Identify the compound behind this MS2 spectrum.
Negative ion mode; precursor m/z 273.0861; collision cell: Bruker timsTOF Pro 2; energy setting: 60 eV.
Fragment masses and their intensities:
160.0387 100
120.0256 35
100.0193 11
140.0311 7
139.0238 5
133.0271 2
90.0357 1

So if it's [M-H]-, the molecule itself is 273.0861 + 1.0073 = 274.0934 Da.
Searched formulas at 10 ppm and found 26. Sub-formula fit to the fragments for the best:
C7H19N2O7P +1.4 ppm, 71%
C12H13F3N2O2 +1.7 ppm, 100%
C10H10N8O2 +2.6 ppm, 78%
C10H18N4OS2 +4.3 ppm, 93%
C14H14N2O4 -7.2 ppm, 71%
Top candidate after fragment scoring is C12H13F3N2O2 at +1.7 ppm with RDBE 6.
Going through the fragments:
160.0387 C7H5F3N-, loss of C5H7NO2
140.0311 C7H4F2N-, loss of C5H8FNO2
139.0238 C7H3F2N-, loss of C5H9FNO2
120.0256 C7H3FN-, loss of C5H9F2NO2
100.0193 C7H2N-, loss of C5H10F3NO2
Structural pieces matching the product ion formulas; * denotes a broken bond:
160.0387 *Nc1cccc(C(F)(F)F)c1
Conclusion: N-[3-(trifluoromethyl)phenyl]morpholine-3-carboxamide, C12H13F3N2O2, c1cc(NC(=O)C2COCCN2)cc(C(F)(F)F)c1.
